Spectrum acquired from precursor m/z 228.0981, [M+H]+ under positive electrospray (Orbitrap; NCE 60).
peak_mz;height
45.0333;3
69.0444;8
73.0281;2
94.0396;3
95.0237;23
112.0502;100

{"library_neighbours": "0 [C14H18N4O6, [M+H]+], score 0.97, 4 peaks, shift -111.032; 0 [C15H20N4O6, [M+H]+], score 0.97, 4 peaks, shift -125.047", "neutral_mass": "227.0906", "formula": "C9H13N3O4", "groups": "alcohol, pyrimidine", "smiles": "c1(=O)nc(N)ccn1C1CC(O)C(CO)O1"}
